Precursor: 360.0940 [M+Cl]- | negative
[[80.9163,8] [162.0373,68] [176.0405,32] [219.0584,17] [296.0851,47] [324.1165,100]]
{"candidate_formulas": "C18H19N3OS (-0.9 ppm), C10H23N5O3S2 (+1.1 ppm), C19H20NO2P (+4.4 ppm), C11H21F5NO2P (+4.9 ppm); 22 CHNOPSFCl formulas within 5 ppm", "formula": "C18H19N3OS", "smiles": "Cn1c(NCc2ccccc2)nc2sc3c(c2c1=O)CCCC3", "instrument": "Orbitrap ID-X", "collision_energy": "NCE 60%"}
